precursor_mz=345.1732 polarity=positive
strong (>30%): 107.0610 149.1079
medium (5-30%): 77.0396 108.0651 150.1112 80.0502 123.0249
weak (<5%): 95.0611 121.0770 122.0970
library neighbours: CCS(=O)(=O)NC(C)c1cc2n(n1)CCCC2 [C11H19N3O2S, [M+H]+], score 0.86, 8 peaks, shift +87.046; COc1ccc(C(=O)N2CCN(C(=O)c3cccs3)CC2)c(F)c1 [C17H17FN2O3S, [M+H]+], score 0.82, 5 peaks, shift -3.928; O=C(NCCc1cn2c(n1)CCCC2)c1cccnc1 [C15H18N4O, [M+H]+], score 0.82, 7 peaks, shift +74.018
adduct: [M+H]+
formula: C18H21FN4O2
smiles: CC(NC(=O)CNC(=O)c1ccc(F)cc1)c1cc2n(n1)CCCC2
instrument: Bruker timsTOF Pro 2
collision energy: 60 eV
